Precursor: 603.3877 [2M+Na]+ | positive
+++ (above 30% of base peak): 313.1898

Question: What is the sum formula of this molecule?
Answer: C17H26N2O2
Question: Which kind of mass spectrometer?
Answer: Bruker timsTOF Pro 2
Question: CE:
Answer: stepped 20/40/60 eV
Question: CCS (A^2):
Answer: 237.4
